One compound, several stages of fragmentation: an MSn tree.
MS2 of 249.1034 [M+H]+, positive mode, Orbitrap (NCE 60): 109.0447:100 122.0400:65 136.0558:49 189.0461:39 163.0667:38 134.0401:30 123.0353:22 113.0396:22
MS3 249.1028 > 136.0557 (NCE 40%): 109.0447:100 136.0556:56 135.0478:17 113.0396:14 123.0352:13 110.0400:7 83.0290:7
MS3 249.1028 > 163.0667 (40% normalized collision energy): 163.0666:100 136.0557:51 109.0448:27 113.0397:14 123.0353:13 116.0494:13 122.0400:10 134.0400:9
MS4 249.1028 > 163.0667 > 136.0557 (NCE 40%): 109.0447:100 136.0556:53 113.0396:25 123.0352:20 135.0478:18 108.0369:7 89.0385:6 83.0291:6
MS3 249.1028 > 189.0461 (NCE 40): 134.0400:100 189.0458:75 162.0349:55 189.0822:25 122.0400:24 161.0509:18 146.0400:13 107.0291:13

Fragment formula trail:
C13H14FN2O2+ -(C4H6O2)-> C9H8FN2+ -(CHN)-> C8H7FN+
C13H14FN2O2+ -(C3H8O)-> C10H6FN2O+
Molecular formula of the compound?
C13H13FN2O2
Molecular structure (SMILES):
CC(C)c1c(C(=O)O)cnn1-c1ccc(F)cc1
